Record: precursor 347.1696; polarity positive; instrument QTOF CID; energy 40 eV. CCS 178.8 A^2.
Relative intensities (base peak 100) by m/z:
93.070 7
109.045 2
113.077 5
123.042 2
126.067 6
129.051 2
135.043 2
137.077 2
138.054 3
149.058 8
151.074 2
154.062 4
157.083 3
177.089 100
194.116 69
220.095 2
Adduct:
[M+H]+
What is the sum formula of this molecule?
C15H21F3N4O2
Best-matching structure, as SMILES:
N(C(=O)N1C2CCC1CC(CC(F)(F)F)C2)c1cn(C)nc1OC
Proper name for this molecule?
N-(3-methoxy-1-methyl-1H-pyrazol-4-yl)-3-(2,2,2-trifluoroethyl)-8-azabicyclo[3.2.1]octane-8-carboxamide
